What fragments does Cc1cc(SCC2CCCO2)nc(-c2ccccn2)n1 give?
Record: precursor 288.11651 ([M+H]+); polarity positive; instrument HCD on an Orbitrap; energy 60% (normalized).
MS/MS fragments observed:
[210.10269, 5]; [204.05899, 100] = C10H10N3S+; [187.03236, 5] = C10H7N2S+; [172.08679, 4] = C10H10N3+; [170.07117, 8] = C10H8N3+; [129.04431, 4]; [105.04433, 42]; [100.02114, 37]; [85.06438, 6] = C5H9O+; [82.99458, 14] = C4H3S+; [67.05384, 17] = C5H7+; [57.06956, 6] = C4H9+; [55.05395, 7] = C4H7+; [43.01765, 90] = C2H3O+; [42.03363, 4]; [41.03838, 5] = C3H5+.
